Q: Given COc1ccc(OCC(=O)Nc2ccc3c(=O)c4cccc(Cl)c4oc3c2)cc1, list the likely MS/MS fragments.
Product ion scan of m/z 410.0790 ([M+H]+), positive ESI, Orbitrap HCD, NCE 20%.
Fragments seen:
Strong | 410.0793
Medium | 124.0514; 137.0592; 246.0316; 286.0269
